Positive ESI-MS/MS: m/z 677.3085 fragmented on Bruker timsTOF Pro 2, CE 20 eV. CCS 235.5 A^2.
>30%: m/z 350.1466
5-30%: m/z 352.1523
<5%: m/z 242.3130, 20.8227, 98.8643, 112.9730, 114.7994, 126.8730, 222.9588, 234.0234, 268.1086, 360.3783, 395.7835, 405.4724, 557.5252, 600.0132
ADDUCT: [2M+Na]+
FORMULA: C18H21N3O3
SMILES: Cc1nnc(C2COCCN2C(=O)CCC=Cc2ccccc2)o1
NAME: 1-[3-(5-methyl-1,3,4-oxadiazol-2-yl)morpholin-4-yl]-5-phenylpent-4-en-1-one
